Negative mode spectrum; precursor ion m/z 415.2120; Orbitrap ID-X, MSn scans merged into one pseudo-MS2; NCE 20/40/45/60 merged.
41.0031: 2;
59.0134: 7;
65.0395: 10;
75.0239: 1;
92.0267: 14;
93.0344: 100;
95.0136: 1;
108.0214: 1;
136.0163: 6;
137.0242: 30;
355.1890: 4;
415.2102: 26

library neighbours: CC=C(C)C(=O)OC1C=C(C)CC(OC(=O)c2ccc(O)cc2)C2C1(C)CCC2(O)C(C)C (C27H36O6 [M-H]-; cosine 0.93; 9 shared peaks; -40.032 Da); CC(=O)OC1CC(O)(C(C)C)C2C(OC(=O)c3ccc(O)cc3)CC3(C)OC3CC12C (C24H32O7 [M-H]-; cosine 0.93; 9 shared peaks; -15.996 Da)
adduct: [M-H]-
neutral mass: 416.2199
formula: C24H32O6
neutral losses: C2H4O2 (acetic acid) to 355.1890
diagnostic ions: 59.0134 = acetate or sugar cross-ring ion
class: Lipids and lipid-like molecules > Prenol lipids > Sesquiterpenoids
np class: Terpenoids / Sesquiterpenoids
smiles: CC(=O)OC1CC(O)(C(C)C)C2C(OC(=O)c3ccc(O)cc3)CC(C)=CCC12C
name: 8-Daucene-2,4,6-triol, O-(4-Hydroxybenzoyl), 2-Ac
main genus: Ferula
